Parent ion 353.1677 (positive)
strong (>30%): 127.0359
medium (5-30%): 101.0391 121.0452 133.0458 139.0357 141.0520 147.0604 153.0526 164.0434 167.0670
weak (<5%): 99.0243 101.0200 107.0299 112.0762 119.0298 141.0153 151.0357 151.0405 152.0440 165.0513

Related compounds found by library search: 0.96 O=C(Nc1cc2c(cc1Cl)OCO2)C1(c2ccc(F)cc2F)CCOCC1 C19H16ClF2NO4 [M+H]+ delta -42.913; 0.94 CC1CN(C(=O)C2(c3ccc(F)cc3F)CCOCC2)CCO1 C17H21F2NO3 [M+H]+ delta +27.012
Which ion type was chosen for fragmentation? [M+H]+
Which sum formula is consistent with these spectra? C18H22F2N2O3
Tentative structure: O=C(NC1CCC(=O)NC1C)C1(c2ccc(F)cc2F)CCOCC1
MS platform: Bruker timsTOF Pro 2
Collision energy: 60 eV
CCS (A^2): 176.5
